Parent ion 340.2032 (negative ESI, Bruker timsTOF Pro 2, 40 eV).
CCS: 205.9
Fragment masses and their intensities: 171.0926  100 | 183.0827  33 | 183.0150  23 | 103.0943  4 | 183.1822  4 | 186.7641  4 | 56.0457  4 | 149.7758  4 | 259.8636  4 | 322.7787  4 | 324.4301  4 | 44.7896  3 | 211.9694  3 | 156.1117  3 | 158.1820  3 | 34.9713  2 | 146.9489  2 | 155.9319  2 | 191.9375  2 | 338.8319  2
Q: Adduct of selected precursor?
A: [M-H]-
Q: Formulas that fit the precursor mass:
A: C20H27N3O2 (+0.4 ppm), C17H31ClF3N (+2.2 ppm), C16H23N9 (+8.3 ppm); 27 CHNOPSFCl formulas within 10 ppm
Q: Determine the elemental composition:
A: C20H27N3O2
Q: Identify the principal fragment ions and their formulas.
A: 171.0926 C11H11N2-
Q: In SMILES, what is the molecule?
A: CC(C)(CO)C(NC(=O)c1ccc2cnc(C3CC3)n2c1C)C1CC1
